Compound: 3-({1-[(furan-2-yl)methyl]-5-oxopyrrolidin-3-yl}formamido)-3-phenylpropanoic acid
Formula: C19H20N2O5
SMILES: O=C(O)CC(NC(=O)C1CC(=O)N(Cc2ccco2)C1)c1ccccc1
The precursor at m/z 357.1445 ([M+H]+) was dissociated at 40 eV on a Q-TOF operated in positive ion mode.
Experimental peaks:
M/Z, abundance [%], Annotation
79.055, 8.7, C6H7+
81.034, 100.0, C5H5O+
106.064, 2.8, C7H8N+
107.049, 46.6, C7H7O+
112.039, 46.7, C5H6NO2+
124.039, 4.2, C6H6NO2+
131.049, 8.0, C9H7O+
141.066, 11.8, C6H9N2O2+
CCS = 184.4
